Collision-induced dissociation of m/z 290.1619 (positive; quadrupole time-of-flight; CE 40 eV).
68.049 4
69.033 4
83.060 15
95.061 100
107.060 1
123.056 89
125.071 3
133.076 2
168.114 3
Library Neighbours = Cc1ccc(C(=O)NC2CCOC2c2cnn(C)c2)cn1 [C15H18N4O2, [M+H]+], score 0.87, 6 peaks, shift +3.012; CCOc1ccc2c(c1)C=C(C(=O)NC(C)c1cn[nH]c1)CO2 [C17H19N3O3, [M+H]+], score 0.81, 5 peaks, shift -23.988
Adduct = [M+H]+
Formula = C14H19N5O2
Precursor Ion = C14H20N5O2+
Smiles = C(=O)(Cc1nc[nH]c1C)NC1CC(O)C1n1cc(C)cn1
